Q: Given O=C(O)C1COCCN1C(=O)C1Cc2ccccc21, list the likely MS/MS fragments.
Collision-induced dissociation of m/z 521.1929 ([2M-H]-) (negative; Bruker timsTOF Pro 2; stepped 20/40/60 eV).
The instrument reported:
mass/charge INTENSITY
103.055 23
130.050 13
131.049 4
147.045 55
186.092 3
216.104 12
260.093 100
